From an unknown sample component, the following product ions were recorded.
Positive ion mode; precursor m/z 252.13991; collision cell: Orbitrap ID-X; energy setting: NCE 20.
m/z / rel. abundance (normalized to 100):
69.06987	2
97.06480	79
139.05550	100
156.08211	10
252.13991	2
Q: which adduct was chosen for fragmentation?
[M+H]+
Give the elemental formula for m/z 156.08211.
C8H11FNO+
Loss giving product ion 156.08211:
C6H8O
Neutral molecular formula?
C14H18FNO2
Total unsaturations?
6
Any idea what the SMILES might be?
COc1ccc(F)cc1CNC(=O)C1CC1(C)C
